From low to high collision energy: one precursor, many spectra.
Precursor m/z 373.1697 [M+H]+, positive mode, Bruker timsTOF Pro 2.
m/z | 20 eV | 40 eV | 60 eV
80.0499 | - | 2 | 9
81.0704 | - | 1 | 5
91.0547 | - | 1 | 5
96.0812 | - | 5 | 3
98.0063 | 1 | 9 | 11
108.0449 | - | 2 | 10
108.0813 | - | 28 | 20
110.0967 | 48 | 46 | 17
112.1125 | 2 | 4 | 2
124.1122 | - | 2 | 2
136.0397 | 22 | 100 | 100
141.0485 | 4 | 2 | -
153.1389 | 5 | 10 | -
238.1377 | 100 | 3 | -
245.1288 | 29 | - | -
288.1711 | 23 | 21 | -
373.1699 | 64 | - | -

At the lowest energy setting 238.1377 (C12H20N3S+) is the base peak; at the highest, 136.0397 (C7H6NO2+) is.
Fragments	288.1711 C16H22N3O2+; 245.1288 C14H17N2O2+; 238.1377 C12H20N3S+; 153.1389 C9H17N2+; 136.0397 C7H6NO2+; 110.0967 C7H12N+; 108.0813 C7H10N+; 98.0063 C4H4NS+
Formula	C19H24N4O2S
Smiles	Cc1cc(=O)[nH]cc1C(=O)N1CCC2(CC1)CC2N(C)Cc1nccs1
